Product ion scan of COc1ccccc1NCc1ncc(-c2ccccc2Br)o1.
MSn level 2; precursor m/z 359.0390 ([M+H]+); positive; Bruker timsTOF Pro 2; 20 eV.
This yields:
235.9713=100% | 359.0403=29% | 180.9655=27% | 136.0767=8%
